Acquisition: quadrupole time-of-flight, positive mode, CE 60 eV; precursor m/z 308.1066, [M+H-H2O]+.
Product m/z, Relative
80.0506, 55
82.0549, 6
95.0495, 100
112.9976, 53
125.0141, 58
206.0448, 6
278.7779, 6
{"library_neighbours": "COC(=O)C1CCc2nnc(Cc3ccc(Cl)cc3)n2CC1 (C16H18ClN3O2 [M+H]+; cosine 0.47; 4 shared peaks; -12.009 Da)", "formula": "C16H20ClNO4", "diagnostic_ions": "125.0141 = chlorobenzyl", "smiles": "C1COCCC1C(CNC(=O)Cc1ccccc1Cl)C(=O)O"}
